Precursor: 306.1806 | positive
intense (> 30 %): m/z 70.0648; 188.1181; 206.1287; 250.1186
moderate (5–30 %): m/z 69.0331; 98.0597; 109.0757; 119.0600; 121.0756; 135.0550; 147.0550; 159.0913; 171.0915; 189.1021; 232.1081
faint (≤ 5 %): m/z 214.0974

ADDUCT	[M+H]+
NEUTRAL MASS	305.1739
FORMULA	C16H23N3O3
DIAGNOSTIC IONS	70.0648 = pyrrolinium (proline/pyrrolidine immonium)
SMILES	CC(C)(C)OC(=O)N1CCC(C(=O)Nc2ccccc2N)C1
NAME	tert-butyl 3-[(2-aminophenyl)carbamoyl]pyrrolidine-1-carboxylate
INSTRUMENT	Orbitrap ID-X
COLLISION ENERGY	merged NCE 15/20/60
